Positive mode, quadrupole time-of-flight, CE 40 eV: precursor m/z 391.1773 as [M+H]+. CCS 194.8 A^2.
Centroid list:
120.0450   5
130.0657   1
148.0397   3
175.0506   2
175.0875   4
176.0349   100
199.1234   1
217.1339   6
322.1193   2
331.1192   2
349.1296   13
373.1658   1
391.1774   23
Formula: C22H22N4O3
Fragments: 349.1296 C19H17N4O3+, 176.0349 C9H6NO3+, 120.0450 C7H6NO+
Smiles: Cc1ccc(-n2nc(C(C)C)cc2NC(=O)c2cccc3c2oc(=O)n3C)cc1
